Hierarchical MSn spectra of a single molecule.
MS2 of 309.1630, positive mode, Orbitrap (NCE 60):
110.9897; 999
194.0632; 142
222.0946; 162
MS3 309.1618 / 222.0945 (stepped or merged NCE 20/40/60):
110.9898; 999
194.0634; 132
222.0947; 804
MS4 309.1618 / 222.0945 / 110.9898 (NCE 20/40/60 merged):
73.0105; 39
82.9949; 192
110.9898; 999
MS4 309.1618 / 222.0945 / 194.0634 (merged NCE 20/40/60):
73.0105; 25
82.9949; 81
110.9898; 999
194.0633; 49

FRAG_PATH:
C16H25N2O2S+, minus C4H9NO gives C12H16NOS+, minus C7H13N gives C5H3OS+
C16H25N2O2S+, minus C4H9NO gives C12H16NOS+, minus C2H4 gives C10H12NOS+
State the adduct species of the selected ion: [M+H]+. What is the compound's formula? C16H24N2O2S. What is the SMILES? O=C(c1ccsc1)N1CCCCC1CCN1CCOCC1. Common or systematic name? 4-{2-[1-(THIOPHENE-3-CARBONYL)PIPERIDIN-2-YL]ETHYL}MORPHOLINE.
